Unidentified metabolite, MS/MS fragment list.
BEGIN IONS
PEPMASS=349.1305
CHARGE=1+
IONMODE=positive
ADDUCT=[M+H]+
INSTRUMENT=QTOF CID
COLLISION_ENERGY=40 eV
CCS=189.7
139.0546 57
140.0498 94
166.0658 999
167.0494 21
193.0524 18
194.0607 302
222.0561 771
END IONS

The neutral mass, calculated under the [M+H]+ assumption, is 349.1305 - 1.0073 = 348.1232 Da.
Mass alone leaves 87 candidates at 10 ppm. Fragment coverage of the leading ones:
C9H25N4O6PS -0.1 ppm, 99%
C16H17FN4O4 -0.5 ppm, 100%
C12H16N10OS +0.9 ppm, 100%
C19H16N4O3 +2.8 ppm, 100%
Tied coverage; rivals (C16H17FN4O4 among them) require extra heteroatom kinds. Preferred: C19H16N4O3, +2.8 ppm, RDBE 14.
Consistent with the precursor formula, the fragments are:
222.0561 C14H8NO2+, loss of C5H9N3O
194.0607 C13H8NO+, loss of C6H9N3O2
166.0658 C12H8N+, loss of C7H9N3O3
139.0546 C11H7+, loss of C8H10N4O3
This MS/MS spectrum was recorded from O(c1ccc(C#N)cc1)c1cccc(C(=O)N(C)Cc2noc(C)n2)c1, which has the formula C19H16N4O3.
